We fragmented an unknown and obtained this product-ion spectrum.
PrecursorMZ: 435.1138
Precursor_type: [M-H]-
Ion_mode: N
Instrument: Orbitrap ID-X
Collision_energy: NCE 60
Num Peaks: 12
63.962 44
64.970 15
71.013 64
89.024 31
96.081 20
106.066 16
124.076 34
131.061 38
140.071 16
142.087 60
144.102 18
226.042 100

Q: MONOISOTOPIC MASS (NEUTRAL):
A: 436.1224
Q: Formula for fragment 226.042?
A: C14H9ClN-
Q: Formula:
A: C21H25ClN2O4S
Q: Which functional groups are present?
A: carboxylic acid; secondary amine; aniline nitrogen; sulfonamide; benzene ring; aryl chloride
Q: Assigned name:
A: Tianeptine
Q: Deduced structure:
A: CN1c2ccccc2C(NCCCCCCC(=O)O)c2ccc(Cl)cc2S1(=O)=O
